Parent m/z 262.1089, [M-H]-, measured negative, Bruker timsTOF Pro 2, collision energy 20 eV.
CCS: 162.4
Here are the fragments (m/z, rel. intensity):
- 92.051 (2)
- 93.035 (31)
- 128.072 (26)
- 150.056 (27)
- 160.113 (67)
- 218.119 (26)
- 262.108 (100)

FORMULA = C14H17NO4
SMILES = O=C(O)C1CCCN(C(=O)COc2ccccc2)C1
